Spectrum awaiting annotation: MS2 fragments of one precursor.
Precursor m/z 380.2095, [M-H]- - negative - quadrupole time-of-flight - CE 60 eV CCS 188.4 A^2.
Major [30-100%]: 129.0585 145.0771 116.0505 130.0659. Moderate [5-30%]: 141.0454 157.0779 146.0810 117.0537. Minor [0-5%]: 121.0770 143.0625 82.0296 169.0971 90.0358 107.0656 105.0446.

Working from [M-H]-: M = 380.2095 + 1.0073 = 381.2168 Da.
Searched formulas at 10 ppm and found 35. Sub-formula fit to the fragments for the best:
C21H27N5O2 +0.8 ppm, 99%
C18H28FN5O3 -2.2 ppm, 100%
C16H28ClN9 +3.0 ppm, 96%
C19H32N3O3P -3.5 ppm, 99%
C18H31N5O2S -8.1 ppm, 100%
Equal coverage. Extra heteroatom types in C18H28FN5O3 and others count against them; C21H27N5O2 stands (+0.8 ppm, RDBE 11).
Product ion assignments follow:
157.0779 C10H9N2-, loss of C11H17N3O2
145.0771 C9H9N2-, loss of C12H17N3O2
143.0625 C9H7N2-, loss of C12H19N3O2
130.0659 C9H8N-, loss of C12H18N4O2
129.0585 C9H7N-, loss of C12H19N4O2
121.0770 C7H9N2-, loss of C14H17N3O2
116.0505 C8H6N-, loss of C13H20N4O2
Fragmentation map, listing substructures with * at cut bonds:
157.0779 *CNCc1cccc2cc[nH]c12
145.0771 *NCc1cccc2cc[nH]c12
143.0625 *NCc1cccc2cc[nH]c12
130.0659 *Cc1cccc2cc[nH]c12
It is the C21H27N5O2 compound drawn as [nH]1ccc2cccc(CNCC3CC(=O)N(CCOC)C3c3cnn(C)c3)c12.
